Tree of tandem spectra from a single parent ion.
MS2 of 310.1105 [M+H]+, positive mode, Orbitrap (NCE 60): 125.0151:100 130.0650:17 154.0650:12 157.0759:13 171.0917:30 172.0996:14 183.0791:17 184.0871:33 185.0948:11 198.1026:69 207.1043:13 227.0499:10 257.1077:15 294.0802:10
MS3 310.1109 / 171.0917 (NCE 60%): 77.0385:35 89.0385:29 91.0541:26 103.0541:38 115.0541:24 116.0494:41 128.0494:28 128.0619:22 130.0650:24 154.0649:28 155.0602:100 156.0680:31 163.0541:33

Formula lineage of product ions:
C18H17ClN3+, minus C7H6ClN gives C11H11N2+
1. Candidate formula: C18H16ClN3
2. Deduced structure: Cc1cc2n(n1)C(c1ccc(Cl)cc1)Nc1c(C)cccc1-2
